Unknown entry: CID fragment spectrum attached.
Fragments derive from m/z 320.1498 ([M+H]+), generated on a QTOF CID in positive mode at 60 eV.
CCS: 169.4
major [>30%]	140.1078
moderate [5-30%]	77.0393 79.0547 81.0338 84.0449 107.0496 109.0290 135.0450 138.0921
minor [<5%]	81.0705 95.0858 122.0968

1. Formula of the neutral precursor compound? C17H21NO5
2. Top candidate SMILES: O=C(O)CCC1CCCCN1C(=O)C1COc2ccccc2O1
